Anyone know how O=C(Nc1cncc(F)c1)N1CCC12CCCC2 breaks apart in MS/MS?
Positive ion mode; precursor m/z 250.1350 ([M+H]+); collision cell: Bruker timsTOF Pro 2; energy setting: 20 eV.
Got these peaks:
ProductMz|height %
250.1356|42
139.0309|100
113.0518|35
112.1132|2
